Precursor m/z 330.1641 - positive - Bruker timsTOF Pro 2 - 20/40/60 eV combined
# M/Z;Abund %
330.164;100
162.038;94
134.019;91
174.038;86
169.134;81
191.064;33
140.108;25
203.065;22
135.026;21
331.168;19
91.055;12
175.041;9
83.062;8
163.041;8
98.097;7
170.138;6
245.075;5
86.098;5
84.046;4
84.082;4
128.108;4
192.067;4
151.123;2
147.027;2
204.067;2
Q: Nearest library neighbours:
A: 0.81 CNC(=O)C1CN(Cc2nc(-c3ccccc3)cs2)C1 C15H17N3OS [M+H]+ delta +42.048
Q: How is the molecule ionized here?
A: [M+H]+
Q: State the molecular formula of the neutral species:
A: C18H23N3OS
Q: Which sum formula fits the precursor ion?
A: C18H24N3OS+
Q: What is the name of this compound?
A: N-cyclopentyl-3-{[(4-phenyl-1,3-thiazol-2-yl)methyl]amino}propanamide
Q: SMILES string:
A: O=C(CCNCc1nc(-c2ccccc2)cs1)NC1CCCC1
